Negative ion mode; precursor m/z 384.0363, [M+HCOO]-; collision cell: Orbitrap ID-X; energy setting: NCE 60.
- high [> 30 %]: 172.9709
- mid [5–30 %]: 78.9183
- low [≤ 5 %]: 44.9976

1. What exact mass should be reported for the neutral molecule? 339.0383
2. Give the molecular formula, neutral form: C14H15BrFN3O
3. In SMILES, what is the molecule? Cc1nn(CCC(=O)Nc2ccc(F)cc2)c(C)c1Br
